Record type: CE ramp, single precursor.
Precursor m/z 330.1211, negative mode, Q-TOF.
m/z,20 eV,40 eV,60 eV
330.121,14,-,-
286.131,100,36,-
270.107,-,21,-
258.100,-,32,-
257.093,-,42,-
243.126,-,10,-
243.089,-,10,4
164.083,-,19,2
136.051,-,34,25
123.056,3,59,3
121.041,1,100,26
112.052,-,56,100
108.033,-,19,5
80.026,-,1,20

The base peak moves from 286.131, C14H16N5O2-, at the lowest energy to 112.052, C4H6N3O-, at the highest.
{"adduct": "[M-H]-", "fragments": "286.131 C14H16N5O2-; 258.100 C12H12N5O2-; 243.089 C12H11N4O2-; 164.083 C8H10N3O-; 136.051 C6H6N3O-; 123.056 C6H7N2O-; 121.041 C6H5N2O-; 112.052 C4H6N3O-", "formula": "C15H17N5O4", "smiles": "COCc1nc2n(n1)CCCC2NC(=O)c1ccc(C(=O)O)cn1"}
